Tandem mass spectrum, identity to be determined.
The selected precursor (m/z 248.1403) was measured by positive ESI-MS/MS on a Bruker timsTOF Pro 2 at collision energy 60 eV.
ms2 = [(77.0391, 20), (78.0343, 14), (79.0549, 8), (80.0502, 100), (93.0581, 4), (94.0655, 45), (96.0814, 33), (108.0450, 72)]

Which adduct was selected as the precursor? [M+H]+
Determine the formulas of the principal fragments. 108.0450 C6H6NO+, 96.0814 C6H10N+, 94.0655 C6H8N+, 80.0502 C5H6N+, 77.0391 C6H5+
Determine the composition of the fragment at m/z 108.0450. C6H6NO+
Neutral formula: C13H17N3O2
Rings/DBs: 7
Moieties: amide; secondary amine; pyridine; pyrrolidine
Molecular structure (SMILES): O=C(NCc1ccc[nH]c1=O)C12CCC1CNC2
Chemical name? rac-(1R,5R)-N-[(2-oxo-1,2-dihydropyridin-3-yl)methyl]-3-azabicyclo[3.2.0]heptane-1-carboxamide
